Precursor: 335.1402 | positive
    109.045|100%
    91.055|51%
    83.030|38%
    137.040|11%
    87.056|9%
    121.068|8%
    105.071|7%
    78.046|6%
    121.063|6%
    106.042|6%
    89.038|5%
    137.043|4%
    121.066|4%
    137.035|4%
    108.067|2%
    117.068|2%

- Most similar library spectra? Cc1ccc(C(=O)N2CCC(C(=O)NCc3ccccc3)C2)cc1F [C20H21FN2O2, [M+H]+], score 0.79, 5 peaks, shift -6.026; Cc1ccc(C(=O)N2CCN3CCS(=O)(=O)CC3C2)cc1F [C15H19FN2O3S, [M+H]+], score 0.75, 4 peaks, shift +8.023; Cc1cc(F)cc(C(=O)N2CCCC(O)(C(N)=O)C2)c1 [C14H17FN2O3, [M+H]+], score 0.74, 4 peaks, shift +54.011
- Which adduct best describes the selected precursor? [M+Na]+
- Candidate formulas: C15H24N2O3S (+0.7 ppm), C13H26F2N2S2 (+1.4 ppm), C15H27ClF2S (+6.3 ppm); 35 CHNOPSFCl formulas within 10 ppm
- Formula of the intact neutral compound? C15H24N2O3S
- Which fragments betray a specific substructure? 91.055 = benzyl/tropylium
- So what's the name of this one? 3-(2-methanesulfonylethyl)-1-(3-methyl-1-phenylbutyl)urea
- Top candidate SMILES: CC(C)CC(NC(=O)NCCS(C)(=O)=O)c1ccccc1
- Instrument: Bruker timsTOF Pro 2
- CE: 60 eV
- CCS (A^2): 175.0
